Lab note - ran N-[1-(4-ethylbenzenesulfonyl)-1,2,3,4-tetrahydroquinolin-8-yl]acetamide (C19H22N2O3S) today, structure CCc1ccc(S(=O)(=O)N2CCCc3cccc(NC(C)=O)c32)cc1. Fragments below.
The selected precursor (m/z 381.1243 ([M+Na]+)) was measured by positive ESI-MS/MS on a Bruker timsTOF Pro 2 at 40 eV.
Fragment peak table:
Intense, 30-100% at m/z 147.0926 / 195.0888 / 196.0615 / 197.0672.
Moderate, 5-30% at m/z 194.0816 / 211.0843 / 212.0917.
Faint, 0-5% at m/z 169.0728.
CCS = 187.1
